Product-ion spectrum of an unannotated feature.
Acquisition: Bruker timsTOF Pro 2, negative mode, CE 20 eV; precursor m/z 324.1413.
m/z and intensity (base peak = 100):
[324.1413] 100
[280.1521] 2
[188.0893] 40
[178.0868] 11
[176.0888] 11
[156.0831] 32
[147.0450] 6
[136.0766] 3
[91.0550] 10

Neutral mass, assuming [M-H]-: 324.1413 + 1.0073 = 325.1486 Da.
Formula: C17H21F2NO3, -1.1 ppm, RDBE 7 (one of 34 candidates at 10 ppm).
Product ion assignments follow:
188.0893 C9H12F2NO-, loss of C8H8O2
178.0868 C10H12NO2-, loss of C7H8F2O
176.0888 C8H12F2NO-, loss of C9H8O2
156.0831 C8H11FNO-, loss of C9H9FO2
91.0550 C7H7-, loss of C10H13F2NO3
Fragment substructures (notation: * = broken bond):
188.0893 *C(*)N(C)C(=O)C1CCC(F)(F)CC1
178.0868 *N(C)C(Cc1ccccc1)C(=O)O
176.0888 *N(C)C(=O)C1CCC(F)(F)CC1
91.0550 *Cc1ccccc1
This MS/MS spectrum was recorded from CN(C(=O)C1CCC(F)(F)CC1)C(Cc1ccccc1)C(=O)O, which has the formula C17H21F2NO3.
Why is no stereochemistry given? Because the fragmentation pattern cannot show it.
